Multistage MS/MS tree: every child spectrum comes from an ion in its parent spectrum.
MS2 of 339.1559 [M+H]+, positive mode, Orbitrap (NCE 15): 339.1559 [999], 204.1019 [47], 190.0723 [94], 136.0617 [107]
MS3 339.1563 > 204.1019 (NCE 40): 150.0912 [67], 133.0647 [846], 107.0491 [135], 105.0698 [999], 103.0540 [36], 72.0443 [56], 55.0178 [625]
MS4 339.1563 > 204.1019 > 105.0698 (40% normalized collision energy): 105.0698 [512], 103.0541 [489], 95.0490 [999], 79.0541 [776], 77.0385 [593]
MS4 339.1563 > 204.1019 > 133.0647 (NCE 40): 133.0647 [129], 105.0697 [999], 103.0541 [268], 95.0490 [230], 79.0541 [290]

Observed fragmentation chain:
C17H19N6O2+ -(C5H5N5)-> C12H14NO2+ -(C4H5NO2)-> C8H9+
C17H19N6O2+ -(C5H5N5)-> C12H14NO2+ -(C3H5NO)-> C9H9O+
Give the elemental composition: C17H18N6O2. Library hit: 3-(6-amino-9H-purin-9-yl)-N-(3,4-dihydro-2H-1-benzopyran-3-yl)propanamide. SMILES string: Nc1ncnc2c1ncn2CCC(=O)NC1COc2ccccc2C1.
